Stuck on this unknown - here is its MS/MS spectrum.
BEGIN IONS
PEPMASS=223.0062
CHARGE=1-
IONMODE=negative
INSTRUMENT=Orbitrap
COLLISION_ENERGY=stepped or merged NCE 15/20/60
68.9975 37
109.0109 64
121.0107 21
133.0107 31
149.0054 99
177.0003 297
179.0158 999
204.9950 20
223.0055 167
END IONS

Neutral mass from [M-H]-: 223.0062 + 1.0073 = 224.0135 Da.
My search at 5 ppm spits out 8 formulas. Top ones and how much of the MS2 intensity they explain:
C11H9FS2 +2.3 ppm, 7%
C10H8O4S -3.8 ppm, 100%
C8H2F2N4O2 -4.9 ppm, 66%
For C10H8O4S, m/z 177.0003 corresponds to C9H5O2S-; C8H2F2N4O2 offers no such fragment.
Fragment-based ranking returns C10H8O4S; error = -3.8 ppm, RDBE = 7.
Main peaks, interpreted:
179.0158 C9H7O2S-, loss of carbon dioxide (CO2)
177.0003 C9H5O2S-, loss of formic acid (or H2O + CO) (CH2O2)
149.0054 C8H5OS-, loss of C2H2O3
133.0107 C8H5S-, loss of C2H2O4
Structural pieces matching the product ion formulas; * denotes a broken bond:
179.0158 *C(O)c1ccc(O)c2ccsc12
177.0003 *C(O)c1ccc(O)c2ccsc12
149.0054 *c1ccc(O)c2ccsc12
133.0107 *c1ccc(*)c2sccc12
It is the C10H8O4S compound drawn as O=C(O)C(O)c1ccc(O)c2ccsc12.
